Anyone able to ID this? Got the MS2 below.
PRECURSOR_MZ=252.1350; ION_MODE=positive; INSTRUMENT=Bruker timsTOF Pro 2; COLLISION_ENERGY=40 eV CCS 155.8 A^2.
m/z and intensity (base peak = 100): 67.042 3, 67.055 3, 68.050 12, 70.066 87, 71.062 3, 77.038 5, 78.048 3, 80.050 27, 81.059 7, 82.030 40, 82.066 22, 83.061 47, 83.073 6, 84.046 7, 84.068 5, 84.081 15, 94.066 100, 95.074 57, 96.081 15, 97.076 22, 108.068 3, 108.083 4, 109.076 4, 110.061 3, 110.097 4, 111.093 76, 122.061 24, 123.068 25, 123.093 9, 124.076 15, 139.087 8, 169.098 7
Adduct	[M+H]+
Diagnostic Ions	70.066 = pyrrolinium (proline/pyrrolidine immonium)
Formula	C12H17N3O3
Rdbe	6
Groups	lactam
Smiles	c1(CCC)nn(C2CCN(C3CC3)C2=O)c(=O)o1
Name	3-(1-cyclopropyl-2-oxopyrrolidin-3-yl)-5-propyl-2,3-dihydro-1,3,4-oxadiazol-2-one
